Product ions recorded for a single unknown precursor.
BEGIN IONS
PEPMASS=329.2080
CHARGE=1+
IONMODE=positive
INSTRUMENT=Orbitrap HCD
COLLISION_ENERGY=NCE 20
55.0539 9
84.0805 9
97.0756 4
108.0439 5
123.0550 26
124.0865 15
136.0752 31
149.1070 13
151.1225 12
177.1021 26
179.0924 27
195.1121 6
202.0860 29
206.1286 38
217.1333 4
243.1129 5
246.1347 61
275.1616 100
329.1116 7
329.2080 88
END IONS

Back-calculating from [M+H]+, 329.2080 - 1.0073 yields a neutral mass of 328.2007 Da.
The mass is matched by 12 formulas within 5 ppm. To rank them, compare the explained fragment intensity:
C17H24N6O -1.3 ppm, 92%
C9H26ClFN10 -2.2 ppm, 66%
C17H32N2S2 +0.1 ppm, 56%
C17H24N6O was retained as the molecular formula: -1.3 ppm, RDBE 9, best fragment agreement.
Assign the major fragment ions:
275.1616 C13H19N6O+, loss of C4H6
206.1286 C11H16N3O+, loss of C6H9N3
179.0924 C8H11N4O+, loss of C9H14N2
177.1021 C10H13N2O+, loss of C7H12N4
123.0550 C6H7N2O+, loss of C11H18N4
The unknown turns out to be 2-[4-(CYCLOPROPYLMETHYL)-4H-1,2,4-TRIAZOL-3-YL]-1-(1-ETHYL-1H-PYRAZOLE-5-CARBONYL)PIPERIDINE; its formula is C17H24N6O and its SMILES is CCn1nccc1C(=O)N1CCCCC1c1nncn1CC1CC1.
